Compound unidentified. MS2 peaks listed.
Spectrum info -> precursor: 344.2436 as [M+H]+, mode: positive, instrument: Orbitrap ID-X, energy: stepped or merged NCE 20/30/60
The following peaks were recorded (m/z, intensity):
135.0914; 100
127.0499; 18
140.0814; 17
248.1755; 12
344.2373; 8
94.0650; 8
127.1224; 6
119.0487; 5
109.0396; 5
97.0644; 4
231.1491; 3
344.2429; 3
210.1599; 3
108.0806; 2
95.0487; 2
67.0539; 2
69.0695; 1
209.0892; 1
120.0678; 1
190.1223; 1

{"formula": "C19H29N5O", "smiles": "CCC(CC)n1nc(C)cc1C(=O)N(C)C1CCCc2c1cnn2C"}
